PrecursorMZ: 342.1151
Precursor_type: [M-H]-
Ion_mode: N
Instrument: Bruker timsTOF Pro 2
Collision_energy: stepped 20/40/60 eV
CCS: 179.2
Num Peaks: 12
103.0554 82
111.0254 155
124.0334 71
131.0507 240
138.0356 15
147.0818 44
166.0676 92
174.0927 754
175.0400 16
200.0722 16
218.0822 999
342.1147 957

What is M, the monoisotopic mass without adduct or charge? 343.1220. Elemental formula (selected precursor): C19H17FNO4-. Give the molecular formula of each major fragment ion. 218.0822 C12H12NO3-; 174.0927 C11H12NO-; 166.0676 C9H9FNO-; 131.0507 C9H7O-; 124.0334 C7H5FO-; 111.0254 C6H4FO-; 103.0554 C8H7-. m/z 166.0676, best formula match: C9H9FNO-. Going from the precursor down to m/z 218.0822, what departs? C7H5FO. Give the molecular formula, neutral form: C19H18FNO4. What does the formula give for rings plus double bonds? 11. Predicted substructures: carboxylic acid, amide, benzene ring, aryl fluoride. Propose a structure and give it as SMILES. O=C(O)c1ccccc1CCC(=O)N1CCOc2ccc(F)cc2C1.
